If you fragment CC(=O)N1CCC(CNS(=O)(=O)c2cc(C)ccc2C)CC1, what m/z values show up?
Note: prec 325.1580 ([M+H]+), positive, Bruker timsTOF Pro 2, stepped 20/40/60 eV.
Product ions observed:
77.039[12];79.055[13];98.097[57];103.055[10];105.070[53];140.107[4];283.148[39];325.159[100]
Ion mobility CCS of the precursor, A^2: 175.2
